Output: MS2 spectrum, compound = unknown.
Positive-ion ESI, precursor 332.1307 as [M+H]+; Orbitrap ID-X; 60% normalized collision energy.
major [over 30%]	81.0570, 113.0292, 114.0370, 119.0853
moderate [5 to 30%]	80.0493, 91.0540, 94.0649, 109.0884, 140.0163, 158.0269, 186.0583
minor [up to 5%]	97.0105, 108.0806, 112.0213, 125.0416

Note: [M+H]+ assumed; M = 332.1307 - 1.0073 = 331.1234 Da.
Tolerance 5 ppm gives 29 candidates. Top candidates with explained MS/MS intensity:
C13H22ClN5OS +0.2 ppm, 100%
C12H22N5O2PS +0.7 ppm, 100%
C11H18FN7O2S +2.3 ppm, 100%
C18H21NO3S -2.4 ppm, 100%
C11H21N7OS2 -4.5 ppm, 95%
Tie-break: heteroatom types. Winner C18H21NO3S (-2.4 ppm, RDBE 9); runner-up C13H22ClN5OS needs more element kinds.
Here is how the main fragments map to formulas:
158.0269 C6H8NO2S+, loss of C12H14O
140.0163 C6H6NOS+, loss of C12H16O2
119.0853 C9H11+, loss of C9H11NO3S
114.0370 C5H8NS+, loss of C13H14O3
113.0292 C5H7NS+, loss of C13H15O3
Annotation: CCOC(=O)c1sc(NC(=O)Cc2ccc(C)c(C)c2)cc1C, C18H21NO3S
